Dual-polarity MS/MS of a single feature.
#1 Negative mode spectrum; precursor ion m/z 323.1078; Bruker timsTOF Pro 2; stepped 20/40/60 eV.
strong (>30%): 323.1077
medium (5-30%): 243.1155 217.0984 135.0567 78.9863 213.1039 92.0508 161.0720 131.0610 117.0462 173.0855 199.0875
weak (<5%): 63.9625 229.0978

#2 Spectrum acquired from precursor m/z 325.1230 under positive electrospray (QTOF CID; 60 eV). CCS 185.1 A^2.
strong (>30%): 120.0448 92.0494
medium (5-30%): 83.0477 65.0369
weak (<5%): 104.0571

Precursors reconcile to 324.1151 from 323.1078 as [M-H]-; 324.1157 from 325.1230 as [M+H]+.
Question: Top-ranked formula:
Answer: C15H20N2O4S
Question: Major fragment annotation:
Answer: from the [M-H]- precursor, 243.1155 C14H15N2O2-, 217.0984 C12H13N2O2-, 213.1039 C13H13N2O-, 135.0567 C7H7N2O-, 78.9863 CH3O2S-
Question: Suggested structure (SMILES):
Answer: CC1CC1C(=O)Nc1ccc(C(=O)NCCS(C)(=O)=O)cc1
Question: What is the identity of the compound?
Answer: N-(2-methanesulfonylethyl)-4-(2-methylcyclopropaneamido)benzamide
